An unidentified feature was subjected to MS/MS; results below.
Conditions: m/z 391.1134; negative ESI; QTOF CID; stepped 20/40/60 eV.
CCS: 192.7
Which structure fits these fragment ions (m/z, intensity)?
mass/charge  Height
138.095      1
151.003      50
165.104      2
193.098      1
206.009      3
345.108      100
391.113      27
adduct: [M+HCOO]-
formula: C18H19FN2O2S
smiles: O=C(NCc1cc2cc(F)ccc2s1)N1CC2CC3CC2C1C3O
